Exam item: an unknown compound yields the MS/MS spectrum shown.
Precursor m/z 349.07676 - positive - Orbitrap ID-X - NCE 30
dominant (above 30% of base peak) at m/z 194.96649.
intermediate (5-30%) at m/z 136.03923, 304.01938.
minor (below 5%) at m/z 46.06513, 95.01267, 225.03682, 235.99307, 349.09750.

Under [M+H]+, neutral M equals 349.07676 - 1.0073 = 348.0695 Da.
55 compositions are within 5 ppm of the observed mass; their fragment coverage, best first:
C16H17N2O3PS -0.8 ppm, 100%
C17H17ClN2O2S -1.3 ppm, 100%
C12H14F2N4O4S -2.6 ppm, 100%
C10H16F3N2O6P -0.9 ppm, 95%
Fragment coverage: C17H17ClN2O2S equals C16H17N2O3PS. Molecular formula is C17H17ClN2O2S (-1.3 ppm, RDBE 10).
Which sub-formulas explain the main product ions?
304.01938 C15H11ClNO2S+, loss of dimethylamine or ethylamine (C2H7N)
194.96649 C9H4ClOS+, loss of C8H14N2O
136.03923 C7H6NO2+, loss of C10H12ClNS
Fragment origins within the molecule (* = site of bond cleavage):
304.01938 *C(CNC(=O)c1sc2ccccc2c1Cl)c1ccco1
194.96649 *C(=O)c1sc2ccccc2c1Cl
136.03923 *C(=O)NCC(*)c1ccco1
Structure: CN(C)C(CNC(=O)c1sc2ccccc2c1Cl)c1ccco1 (C17H17ClN2O2S).
